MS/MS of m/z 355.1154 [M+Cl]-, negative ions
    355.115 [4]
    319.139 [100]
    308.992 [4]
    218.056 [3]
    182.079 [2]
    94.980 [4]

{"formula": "C13H19F3N4O2", "neutral_losses": "ClH (hydrogen chloride) to 319.139", "groups": "alcohol; urea; pyrazole; trifluoromethyl", "name": "N-(1,3-dimethyl-1H-pyrazol-5-yl)-4-hydroxy-4-(trifluoromethyl)azepane-1-carboxamide", "smiles": "Cc1cc(NC(=O)N2CCCC(O)(C(F)(F)F)CC2)n(C)n1", "instrument": "Orbitrap ID-X", "collision_energy": "NCE 15%"}
